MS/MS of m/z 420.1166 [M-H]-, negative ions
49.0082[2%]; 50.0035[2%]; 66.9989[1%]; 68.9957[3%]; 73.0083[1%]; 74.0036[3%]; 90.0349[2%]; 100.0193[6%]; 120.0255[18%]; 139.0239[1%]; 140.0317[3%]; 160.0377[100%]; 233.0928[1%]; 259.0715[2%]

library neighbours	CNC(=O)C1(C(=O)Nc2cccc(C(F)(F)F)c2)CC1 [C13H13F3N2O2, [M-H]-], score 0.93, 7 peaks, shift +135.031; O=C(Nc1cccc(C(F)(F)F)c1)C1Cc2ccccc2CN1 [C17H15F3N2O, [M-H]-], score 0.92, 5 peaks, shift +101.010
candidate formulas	C20H18F3N3O4 (-2.5 ppm), C10H22ClF6N7S (-2.7 ppm), C21H22F2NO4P (-3.7 ppm); 101 CHNOPSFCl formulas within 5 ppm
formula	C20H18F3N3O4
groups	lactam; urea; benzene ring; trifluoromethyl
smiles	O=C(NCC1CC(=O)N(c2ccc3c(c2)OCO3)C1)Nc1cccc(C(F)(F)F)c1
instrument	Orbitrap ID-X, MSn scans merged into one pseudo-MS2
collision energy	stepped or merged NCE 20/30/40/60
